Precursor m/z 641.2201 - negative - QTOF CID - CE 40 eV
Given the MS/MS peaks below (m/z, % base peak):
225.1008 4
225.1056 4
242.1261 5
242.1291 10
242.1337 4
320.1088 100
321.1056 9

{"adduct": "[2M-H]-", "neutral_mass": "321.1147", "formula": "C15H19N3O3S", "precursor_ion": "C30H37N6O6S2-", "smiles": "S(C)(=O)(=O)N1CCCC(NC(=O)c2cc3ccccc3[nH]2)C1"}
